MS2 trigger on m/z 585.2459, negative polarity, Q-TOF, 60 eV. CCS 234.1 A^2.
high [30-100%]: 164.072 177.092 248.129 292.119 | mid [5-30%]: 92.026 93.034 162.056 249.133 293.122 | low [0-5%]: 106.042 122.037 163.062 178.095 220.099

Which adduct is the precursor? [2M-H]-. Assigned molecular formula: C15H19NO5. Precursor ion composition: C30H37N2O10-. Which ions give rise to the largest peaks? 292.119 C15H18NO5-; 248.129 C14H18NO3-; 177.092 C11H13O2-. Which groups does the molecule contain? carboxylic acid; amide; benzene ring. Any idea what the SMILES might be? CC(NC(=O)c1cccc(OCC2CCCO2)c1)C(=O)O.
